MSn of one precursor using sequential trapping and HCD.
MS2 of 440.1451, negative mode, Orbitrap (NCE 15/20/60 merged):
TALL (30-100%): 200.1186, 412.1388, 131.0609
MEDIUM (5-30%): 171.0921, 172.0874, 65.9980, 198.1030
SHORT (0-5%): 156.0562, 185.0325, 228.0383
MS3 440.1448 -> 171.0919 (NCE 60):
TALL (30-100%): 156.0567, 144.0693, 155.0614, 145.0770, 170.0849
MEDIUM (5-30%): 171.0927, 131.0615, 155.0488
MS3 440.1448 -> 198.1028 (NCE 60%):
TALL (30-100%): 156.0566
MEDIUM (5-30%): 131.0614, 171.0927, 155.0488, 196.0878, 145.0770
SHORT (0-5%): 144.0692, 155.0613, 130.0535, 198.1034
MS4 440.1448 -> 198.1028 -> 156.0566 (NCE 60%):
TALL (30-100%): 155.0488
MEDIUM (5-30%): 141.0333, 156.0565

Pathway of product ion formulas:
C21H17F3N7O- -(C10H6F3N5O)-> C11H11N2-
C21H17F3N7O- -(C9H5F3N4O)-> C12H12N3- -(C3H6)-> C9H6N3-
{"adduct": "[M-H]-", "formula": "C21H18F3N7O", "smiles": "FC(F)(F)c1ccc(-n2cc(C(=O)N3CCCC3c3nc4ccc(C)cc4[nH]3)nn2)nc1"}
